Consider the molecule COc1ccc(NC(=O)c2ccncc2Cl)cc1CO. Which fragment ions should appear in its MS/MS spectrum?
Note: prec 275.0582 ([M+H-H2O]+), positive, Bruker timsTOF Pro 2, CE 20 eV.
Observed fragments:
MINOR (below 5%) | 109.0652 [C7H9O+],210.0792 [C13H10N2O+],217.0525 [C12H10ClN2+]
INTERMEDIATE (5-30%) | 79.0545 [C6H7+],107.0495 [C7H7O+],154.0061
DOMINANT (above 30% of base peak) | 139.9905 [C6H3ClNO+],245.0482 [C13H10ClN2O+],275.0589 [C14H12ClN2O2+]
CCS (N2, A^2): 160.0
